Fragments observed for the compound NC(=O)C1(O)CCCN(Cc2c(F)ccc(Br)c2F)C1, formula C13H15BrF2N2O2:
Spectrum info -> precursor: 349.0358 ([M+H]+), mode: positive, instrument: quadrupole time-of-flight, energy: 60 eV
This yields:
• 82.0653[0.03] (C5H8N+)
• 107.0292[0.03] (C7H4F+)
• 125.0200[0.15] (C7H3F2+)
• 126.0279[0.60] (C7H4F2+)
• 204.9464[1.00] (C7H4BrF2+)
CCS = 165.1
